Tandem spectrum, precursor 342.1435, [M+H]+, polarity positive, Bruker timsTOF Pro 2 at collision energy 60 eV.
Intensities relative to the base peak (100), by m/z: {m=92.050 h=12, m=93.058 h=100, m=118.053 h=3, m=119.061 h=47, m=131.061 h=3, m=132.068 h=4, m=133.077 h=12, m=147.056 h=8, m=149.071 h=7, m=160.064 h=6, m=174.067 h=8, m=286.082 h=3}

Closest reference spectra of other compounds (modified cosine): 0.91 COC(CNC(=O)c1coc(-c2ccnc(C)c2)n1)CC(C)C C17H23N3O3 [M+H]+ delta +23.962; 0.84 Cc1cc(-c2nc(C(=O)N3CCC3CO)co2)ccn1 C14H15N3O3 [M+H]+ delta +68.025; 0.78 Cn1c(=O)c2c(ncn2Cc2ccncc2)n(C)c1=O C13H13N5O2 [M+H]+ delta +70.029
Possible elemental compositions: C13H20ClN7O2 (-1.4 ppm), C16H18F3N3O2 (+3.3 ppm), C9H21FN7O4P (-4.2 ppm), C10H20FN5O7 (+4.5 ppm), C9H15F4N9O (+7.8 ppm); 56 CHNOPSFCl formulas within 10 ppm
Deduce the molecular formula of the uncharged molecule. C16H18F3N3O2
Which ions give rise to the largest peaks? 149.071 C8H9N2O+; 133.077 C8H9N2+; 132.068 C8H8N2+; 119.061 C7H7N2+; 93.058 C6H7N+
Equivalents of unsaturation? 8
Functional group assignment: amide, pyridine, trifluoromethyl
SMILES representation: c1(C(=O)N(CCCC)CC(F)(F)F)coc(-c2ccnc(C)c2)n1
